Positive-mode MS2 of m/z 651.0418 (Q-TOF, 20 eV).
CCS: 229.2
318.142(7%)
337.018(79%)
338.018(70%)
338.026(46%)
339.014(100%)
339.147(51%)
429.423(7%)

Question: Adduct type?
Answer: [2M+Na]+
Question: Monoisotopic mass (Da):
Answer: 314.0266
Question: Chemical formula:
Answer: C12H15BrN2O3
